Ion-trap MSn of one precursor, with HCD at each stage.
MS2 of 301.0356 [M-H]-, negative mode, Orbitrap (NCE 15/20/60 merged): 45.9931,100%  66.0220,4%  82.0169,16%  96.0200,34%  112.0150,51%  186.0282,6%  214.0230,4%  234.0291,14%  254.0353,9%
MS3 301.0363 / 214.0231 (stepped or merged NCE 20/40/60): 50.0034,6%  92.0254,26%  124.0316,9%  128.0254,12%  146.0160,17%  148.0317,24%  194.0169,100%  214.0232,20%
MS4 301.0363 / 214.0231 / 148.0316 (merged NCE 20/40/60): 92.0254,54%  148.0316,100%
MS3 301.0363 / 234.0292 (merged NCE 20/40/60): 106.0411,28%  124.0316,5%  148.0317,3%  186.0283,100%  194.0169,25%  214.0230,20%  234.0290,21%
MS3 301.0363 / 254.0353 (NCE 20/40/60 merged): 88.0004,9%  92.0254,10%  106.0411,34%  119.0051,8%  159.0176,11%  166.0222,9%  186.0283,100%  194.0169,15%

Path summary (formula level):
C8H6F5N4O3-, minus F2H3NO2 gives C8H3F3N3O-
C8H6F5N4O3-, minus FH2NO2 gives C8H4F4N3O-
C8H6F5N4O3-, minus HNO2 gives C8H5F5N3O-
Q: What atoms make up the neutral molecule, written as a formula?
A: C8H7F5N4O3
Q: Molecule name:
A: EF-5
Q: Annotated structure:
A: O=C(Cn1ccnc1[N+](=O)[O-])NCC(F)(F)C(F)(F)F
